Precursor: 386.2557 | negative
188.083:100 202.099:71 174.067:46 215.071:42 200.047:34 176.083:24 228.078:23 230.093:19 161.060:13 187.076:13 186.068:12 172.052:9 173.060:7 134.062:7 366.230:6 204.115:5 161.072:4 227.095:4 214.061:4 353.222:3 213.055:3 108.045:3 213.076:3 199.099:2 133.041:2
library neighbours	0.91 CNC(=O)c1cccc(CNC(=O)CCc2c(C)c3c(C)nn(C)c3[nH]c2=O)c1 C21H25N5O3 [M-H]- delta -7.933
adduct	[M-H]-
formula	C21H33N5O2
fragments	202.099 C11H12N3O-, 188.083 C10H10N3O-, 174.067 C9H8N3O-
groups	amide, tertiary amine, pyridine, pyrrolidine, pyrazole
smiles	Cn1nc(C)c2c(C)c(CCC(=O)NCC3CCN(CC(C)C)C3)c(=O)[nH]c21
instrument	Bruker timsTOF Pro 2
collision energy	60 eV
ccs	196.9
